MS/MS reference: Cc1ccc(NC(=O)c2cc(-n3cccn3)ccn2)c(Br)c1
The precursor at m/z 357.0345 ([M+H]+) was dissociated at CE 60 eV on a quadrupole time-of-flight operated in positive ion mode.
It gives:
(144.056 100) (C8H6N3+) | (76.019 63) (C5H2N+) | (69.045 23) (C3H5N2+) | (117.045 21) | (90.034 9) (C6H4N+) | (75.011 6) (C5HN+) | (90.047 5) (C7H6+) | (89.039 3) (C7H5+) | (143.048 2).
Ion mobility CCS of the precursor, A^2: 174.7
